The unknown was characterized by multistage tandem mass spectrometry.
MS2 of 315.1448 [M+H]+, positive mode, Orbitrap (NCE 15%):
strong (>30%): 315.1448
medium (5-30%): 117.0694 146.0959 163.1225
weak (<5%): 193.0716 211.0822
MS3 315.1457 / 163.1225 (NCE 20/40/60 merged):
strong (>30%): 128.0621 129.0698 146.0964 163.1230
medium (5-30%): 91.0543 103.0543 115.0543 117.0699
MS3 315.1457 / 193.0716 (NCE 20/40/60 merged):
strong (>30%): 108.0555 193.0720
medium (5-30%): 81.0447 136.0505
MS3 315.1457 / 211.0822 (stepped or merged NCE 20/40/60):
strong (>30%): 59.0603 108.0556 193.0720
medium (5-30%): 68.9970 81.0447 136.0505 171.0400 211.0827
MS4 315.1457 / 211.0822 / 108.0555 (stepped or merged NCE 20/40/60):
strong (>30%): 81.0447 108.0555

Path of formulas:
C16H19N4O3+, minus C6H4N2O3 gives C10H15N2+
C16H19N4O3+, minus C8H10O gives C8H9N4O2+
C16H19N4O3+, minus C8H8 gives C8H11N4O3+
Elemental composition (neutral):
C16H18N4O3
Structure, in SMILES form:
O=C(c1c[nH]c(=O)n(C)c1=O)N1CC(N)C(c2ccccc2)C1
